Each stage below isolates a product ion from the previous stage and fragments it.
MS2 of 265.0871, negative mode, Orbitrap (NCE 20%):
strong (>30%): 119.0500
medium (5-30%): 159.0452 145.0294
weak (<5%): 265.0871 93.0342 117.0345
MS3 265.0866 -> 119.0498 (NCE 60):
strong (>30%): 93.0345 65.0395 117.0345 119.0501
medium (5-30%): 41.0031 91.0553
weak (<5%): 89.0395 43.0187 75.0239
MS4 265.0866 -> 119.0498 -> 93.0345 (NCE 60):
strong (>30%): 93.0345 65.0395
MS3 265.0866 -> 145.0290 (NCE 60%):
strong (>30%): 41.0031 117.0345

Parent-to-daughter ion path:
C17H13O3- -(C9H6O2)-> C8H7O- -(C2H2)-> C6H5O-
C17H13O3- -(C8H8O)-> C9H5O2-
What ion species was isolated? [M-H]-. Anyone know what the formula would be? C17H14O3. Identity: 2-HBA. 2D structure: O=C(C=Cc1ccccc1O)C=Cc1ccccc1O.
